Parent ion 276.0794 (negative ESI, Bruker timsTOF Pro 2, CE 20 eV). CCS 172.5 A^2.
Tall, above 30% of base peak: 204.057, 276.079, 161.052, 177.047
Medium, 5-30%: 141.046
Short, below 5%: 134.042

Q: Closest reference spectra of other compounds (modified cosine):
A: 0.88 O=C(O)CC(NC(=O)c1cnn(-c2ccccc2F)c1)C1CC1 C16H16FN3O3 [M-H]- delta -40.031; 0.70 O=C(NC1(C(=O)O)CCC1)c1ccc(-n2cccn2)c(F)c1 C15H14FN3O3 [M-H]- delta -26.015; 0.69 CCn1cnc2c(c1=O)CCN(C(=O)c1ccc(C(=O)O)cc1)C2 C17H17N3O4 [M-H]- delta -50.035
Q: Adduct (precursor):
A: [M-H]-
Q: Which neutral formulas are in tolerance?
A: C13H12FN3O3 (+1.5 ppm), C7H18Cl2FN5O (-2.0 ppm), C10H17Cl2N5 (+2.1 ppm), C7H14F3N3O5 (-6.8 ppm), C6H17F2N5OS2 (+8.7 ppm); 33 CHNOPSFCl formulas within 10 ppm
Q: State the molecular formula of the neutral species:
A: C13H12FN3O3
Q: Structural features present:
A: carboxylic acid, amide, benzene ring, pyrazole, aryl fluoride
Q: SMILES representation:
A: O=C(O)CCNC(=O)c1cnn(-c2ccccc2F)c1
